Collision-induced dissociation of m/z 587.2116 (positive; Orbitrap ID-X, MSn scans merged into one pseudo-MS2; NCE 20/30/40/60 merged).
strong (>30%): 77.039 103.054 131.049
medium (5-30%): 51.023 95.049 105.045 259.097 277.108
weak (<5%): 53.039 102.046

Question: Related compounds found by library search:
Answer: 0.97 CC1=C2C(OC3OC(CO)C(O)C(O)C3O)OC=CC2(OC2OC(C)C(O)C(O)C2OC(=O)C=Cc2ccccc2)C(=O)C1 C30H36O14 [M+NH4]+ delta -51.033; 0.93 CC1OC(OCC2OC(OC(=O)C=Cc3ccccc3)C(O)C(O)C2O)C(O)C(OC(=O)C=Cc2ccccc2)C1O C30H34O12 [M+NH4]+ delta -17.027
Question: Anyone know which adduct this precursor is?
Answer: [M+H]+
Question: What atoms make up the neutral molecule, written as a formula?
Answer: C30H34O12
Question: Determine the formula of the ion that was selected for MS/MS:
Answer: C30H35O12+
Question: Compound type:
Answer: Cinnamic acid esters
Question: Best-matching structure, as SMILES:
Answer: CC1OC(OCC2OC(OC(=O)C=Cc3ccccc3)C(O)C(O)C2O)C(OC(=O)C=Cc2ccccc2)C(O)C1O
